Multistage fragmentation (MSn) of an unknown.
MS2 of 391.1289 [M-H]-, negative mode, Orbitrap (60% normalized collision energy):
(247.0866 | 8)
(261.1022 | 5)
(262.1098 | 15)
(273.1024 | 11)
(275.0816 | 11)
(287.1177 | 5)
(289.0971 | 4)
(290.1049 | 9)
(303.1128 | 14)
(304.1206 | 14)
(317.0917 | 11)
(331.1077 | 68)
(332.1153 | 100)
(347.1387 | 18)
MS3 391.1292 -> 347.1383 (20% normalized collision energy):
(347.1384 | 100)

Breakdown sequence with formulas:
C22H19N2O5- -(CO2)-> C21H19N2O3-
- Neutral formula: C22H20N2O5
- What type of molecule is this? Alkaloids and derivatives > Camptothecins
- Proposed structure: CCc1c2c(nc3ccc(O)cc13)-c1cc3c(c(=O)n1C2)COC(=O)C3(O)CC
- Any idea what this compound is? 7-Ethyl-10-hydroxycamptothecin
